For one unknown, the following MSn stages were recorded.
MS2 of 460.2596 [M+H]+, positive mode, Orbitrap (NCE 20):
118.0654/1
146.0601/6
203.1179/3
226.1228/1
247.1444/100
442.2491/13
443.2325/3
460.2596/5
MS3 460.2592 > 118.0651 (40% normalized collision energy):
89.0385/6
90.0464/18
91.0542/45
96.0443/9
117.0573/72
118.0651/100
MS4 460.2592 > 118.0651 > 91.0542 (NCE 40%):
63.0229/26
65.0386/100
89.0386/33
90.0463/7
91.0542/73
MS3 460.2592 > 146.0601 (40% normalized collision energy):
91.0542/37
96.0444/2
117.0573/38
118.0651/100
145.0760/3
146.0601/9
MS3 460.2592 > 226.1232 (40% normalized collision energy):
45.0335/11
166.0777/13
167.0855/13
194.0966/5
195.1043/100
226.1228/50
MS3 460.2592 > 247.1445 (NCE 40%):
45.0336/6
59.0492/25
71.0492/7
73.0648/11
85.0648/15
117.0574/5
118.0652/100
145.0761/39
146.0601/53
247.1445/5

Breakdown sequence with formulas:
C28H34N3O3+ -(C20H26N2O3)-> C8H8N+ -(CHN)-> C7H7+
C28H34N3O3+ -(C19H26N2O2)-> C9H8NO+
C28H34N3O3+ -(C13H18N2O2)-> C15H16NO+
C28H34N3O3+ -(C14H15NO)-> C14H19N2O2+
FORMULA: C28H33N3O3
SMILES: c1ccnc(C2CC2C(=O)N(CC(N)C(C)OC)c2ccc(-c3ccc(COC)cc3)cc2)c1
